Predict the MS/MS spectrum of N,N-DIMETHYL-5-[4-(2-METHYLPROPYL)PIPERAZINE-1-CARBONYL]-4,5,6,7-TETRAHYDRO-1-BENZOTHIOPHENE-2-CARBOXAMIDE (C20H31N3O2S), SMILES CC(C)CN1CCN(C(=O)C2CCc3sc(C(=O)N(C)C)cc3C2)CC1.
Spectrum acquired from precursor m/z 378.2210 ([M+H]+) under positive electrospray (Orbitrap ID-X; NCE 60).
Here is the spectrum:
72.0440 | 999 C3H6NO+; 87.0913 | 244 C4H11N2+; 137.0416 | 100 C8H9S+; 141.1382 | 79 C8H17N2+; 143.1539 | 740 C8H19N2+; 163.0209 | 161 C9H7OS+; 180.0840 | 134 C10H14NS+; 208.0790 | 603 C11H14NOS+
